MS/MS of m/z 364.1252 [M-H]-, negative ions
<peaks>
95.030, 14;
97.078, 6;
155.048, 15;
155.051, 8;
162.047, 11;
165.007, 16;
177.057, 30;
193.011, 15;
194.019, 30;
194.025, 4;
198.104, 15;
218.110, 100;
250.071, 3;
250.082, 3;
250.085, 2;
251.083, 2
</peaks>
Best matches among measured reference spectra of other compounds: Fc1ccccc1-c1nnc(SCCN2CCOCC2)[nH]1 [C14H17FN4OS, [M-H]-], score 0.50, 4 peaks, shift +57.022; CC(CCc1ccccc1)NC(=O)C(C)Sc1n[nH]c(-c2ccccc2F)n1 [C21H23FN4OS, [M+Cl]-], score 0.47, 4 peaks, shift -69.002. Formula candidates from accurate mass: C16H20FN5O2S (+0.8 ppm), C10H26Cl2FN7S (-1.8 ppm), C21H17F2N3O (-4.1 ppm), C10H22F3N5O4S (-5.4 ppm), C19H22F2NO2P (-8.6 ppm); 87 CHNOPSFCl formulas within 10 ppm. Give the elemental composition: C16H20FN5O2S. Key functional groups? amide; imide; urea; thioether; benzene ring; aryl fluoride. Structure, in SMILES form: CNC(=O)NC(=O)CSc1nnc(-c2ccccc2F)n1CC(C)C. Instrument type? Bruker timsTOF Pro 2. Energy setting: 60 eV. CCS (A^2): 181.2.
